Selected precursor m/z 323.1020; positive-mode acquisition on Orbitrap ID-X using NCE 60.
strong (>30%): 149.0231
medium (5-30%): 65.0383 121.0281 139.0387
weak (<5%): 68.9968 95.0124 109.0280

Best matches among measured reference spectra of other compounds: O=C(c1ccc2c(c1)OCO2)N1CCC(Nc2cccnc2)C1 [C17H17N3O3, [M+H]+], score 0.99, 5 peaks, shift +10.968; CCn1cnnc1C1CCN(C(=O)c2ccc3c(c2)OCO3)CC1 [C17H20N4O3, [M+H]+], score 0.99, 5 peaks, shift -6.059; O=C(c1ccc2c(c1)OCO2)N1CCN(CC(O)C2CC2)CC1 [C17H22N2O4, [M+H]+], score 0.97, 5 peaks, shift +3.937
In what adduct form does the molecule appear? [M+H]+
Which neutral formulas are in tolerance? C18H14N2O4 (-2.0 ppm), C8H18ClF3N6S (-2.2 ppm), C18H17ClF2O (+3.5 ppm); 35 CHNOPSFCl formulas within 5 ppm
Composition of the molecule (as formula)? C18H14N2O4
Annotate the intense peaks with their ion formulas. 149.0231 C8H5O3+; 121.0281 C7H5O2+; 65.0383 C5H5+
Annotation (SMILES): O=C(NCc1cc(-c2ccccc2)on1)c1ccc2c(c1)OCO2
